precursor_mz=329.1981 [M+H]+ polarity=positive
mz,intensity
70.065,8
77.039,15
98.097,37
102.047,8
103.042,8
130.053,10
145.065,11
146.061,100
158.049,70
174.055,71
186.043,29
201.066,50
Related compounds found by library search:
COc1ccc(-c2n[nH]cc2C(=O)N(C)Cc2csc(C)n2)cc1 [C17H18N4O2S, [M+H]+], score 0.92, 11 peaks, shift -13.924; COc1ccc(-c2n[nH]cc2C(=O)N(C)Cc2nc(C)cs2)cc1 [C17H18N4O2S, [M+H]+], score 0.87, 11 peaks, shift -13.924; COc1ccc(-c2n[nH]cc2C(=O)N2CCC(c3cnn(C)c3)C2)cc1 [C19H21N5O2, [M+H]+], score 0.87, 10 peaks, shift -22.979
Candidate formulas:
C18H24N4O2 (+2.7 ppm), C17H29ClN2O2 (-2.8 ppm), C14H29FO7 (+3.3 ppm), C18H32OS2 (+4.2 ppm), C13H30FN2O4P (-5.8 ppm); 29 CHNOPSFCl formulas within 10 ppm
Write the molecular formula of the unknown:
C18H24N4O2
Any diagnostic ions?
77.039 = phenyl
Deduced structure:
COc1ccc(-c2n[nH]cc2C(=O)N(C)C2CCN(C)CC2)cc1
MS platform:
Bruker timsTOF Pro 2
CE:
60 eV
Collision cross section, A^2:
180.4
